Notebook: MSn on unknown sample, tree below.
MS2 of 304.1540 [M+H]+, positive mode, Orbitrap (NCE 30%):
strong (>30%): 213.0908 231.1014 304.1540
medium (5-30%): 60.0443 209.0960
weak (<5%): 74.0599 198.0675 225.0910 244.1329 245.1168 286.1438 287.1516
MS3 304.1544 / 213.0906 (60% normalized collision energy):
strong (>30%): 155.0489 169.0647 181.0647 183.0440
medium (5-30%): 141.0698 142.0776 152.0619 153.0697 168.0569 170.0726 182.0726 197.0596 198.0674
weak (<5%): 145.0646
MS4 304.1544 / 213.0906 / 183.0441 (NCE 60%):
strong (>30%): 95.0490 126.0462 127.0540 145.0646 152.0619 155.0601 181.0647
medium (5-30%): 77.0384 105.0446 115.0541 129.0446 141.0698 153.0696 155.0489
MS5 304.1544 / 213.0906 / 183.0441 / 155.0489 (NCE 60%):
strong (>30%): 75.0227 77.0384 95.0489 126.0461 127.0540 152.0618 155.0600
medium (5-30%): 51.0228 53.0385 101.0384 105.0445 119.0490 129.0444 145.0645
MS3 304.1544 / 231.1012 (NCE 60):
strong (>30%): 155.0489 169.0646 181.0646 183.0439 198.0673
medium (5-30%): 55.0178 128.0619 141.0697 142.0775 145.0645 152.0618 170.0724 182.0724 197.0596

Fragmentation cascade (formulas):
C17H22NO4+, minus C3H9NO2 gives C14H13O2+, minus C2H6 gives C12H7O2+, minus CO gives C11H7O+
C17H22NO4+, minus C3H7NO gives C14H15O3+
Question: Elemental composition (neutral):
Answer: C17H21NO4
Question: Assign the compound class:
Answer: Alkaloids and derivatives > Amaryllidaceae alkaloids
Question: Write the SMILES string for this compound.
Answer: COc1ccc2c3c1OC1CC(O)C=CC31CC[N+](C)([O-])C2
Question: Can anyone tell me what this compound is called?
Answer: Galanthamine N-Oxide
